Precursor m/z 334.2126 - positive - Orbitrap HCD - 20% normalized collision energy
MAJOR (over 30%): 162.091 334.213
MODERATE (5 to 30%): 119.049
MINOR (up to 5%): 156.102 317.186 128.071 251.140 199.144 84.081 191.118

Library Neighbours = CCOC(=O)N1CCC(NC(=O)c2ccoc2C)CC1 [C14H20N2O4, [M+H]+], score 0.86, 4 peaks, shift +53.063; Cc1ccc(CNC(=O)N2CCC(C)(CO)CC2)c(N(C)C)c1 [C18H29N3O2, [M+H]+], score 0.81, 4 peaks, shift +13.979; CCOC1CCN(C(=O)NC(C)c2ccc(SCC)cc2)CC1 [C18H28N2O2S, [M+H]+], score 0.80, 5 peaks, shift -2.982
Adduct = [M+H]+
Neutral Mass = 333.2052
Formula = C18H27N3O3
Fragments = 162.091 C10H12NO+; 156.102 C8H14NO2+; 119.049 C8H7O+
Smiles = C(=O)(NCCNC1CCN(C(=O)OCC)CC1)c1ccccc1C
